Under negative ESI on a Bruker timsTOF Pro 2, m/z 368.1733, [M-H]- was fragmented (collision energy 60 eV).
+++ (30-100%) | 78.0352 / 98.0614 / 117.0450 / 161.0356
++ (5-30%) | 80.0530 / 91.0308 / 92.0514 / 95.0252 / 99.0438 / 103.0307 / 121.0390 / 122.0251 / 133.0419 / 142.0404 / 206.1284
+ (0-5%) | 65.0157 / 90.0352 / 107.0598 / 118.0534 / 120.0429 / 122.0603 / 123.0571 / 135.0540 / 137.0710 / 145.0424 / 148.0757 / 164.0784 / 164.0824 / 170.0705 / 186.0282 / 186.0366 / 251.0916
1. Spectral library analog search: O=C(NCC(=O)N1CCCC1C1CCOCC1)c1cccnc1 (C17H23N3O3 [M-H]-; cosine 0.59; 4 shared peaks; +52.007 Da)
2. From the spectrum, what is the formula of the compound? C19H23N5O3
3. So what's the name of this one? N-{2-[2-(5-cyclobutyl-1,3,4-oxadiazol-2-yl)piperidin-1-yl]-2-oxoethyl}pyridine-3-carboxamide
4. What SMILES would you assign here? O=C(NCC(=O)N1CCCCC1c1nnc(C2CCC2)o1)c1cccnc1
